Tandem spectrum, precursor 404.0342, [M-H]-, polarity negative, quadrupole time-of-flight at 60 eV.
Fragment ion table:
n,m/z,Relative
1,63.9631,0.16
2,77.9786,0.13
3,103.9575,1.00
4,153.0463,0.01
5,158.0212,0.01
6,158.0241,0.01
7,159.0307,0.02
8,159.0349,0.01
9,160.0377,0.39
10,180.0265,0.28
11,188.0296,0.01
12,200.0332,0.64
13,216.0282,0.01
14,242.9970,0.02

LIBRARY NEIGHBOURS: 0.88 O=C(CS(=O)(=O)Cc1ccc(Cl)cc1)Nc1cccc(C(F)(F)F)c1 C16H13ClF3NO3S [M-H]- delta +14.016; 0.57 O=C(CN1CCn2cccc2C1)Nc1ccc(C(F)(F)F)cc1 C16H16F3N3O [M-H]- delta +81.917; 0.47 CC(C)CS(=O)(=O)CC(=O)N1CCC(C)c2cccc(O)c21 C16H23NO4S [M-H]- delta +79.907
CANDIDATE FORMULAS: C17H15ClF3NO3S (+0.4 ppm), C13H16N3O8PS (+4.7 ppm), C10H18Cl2FN7OS2 (+9.7 ppm); 230 CHNOPSFCl formulas within 10 ppm
FORMULA: C17H15ClF3NO3S
PRECURSOR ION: C17H14ClF3NO3S-
SMILES: CC(c1ccc(Cl)cc1)S(=O)(=O)CC(=O)Nc1ccc(C(F)(F)F)cc1
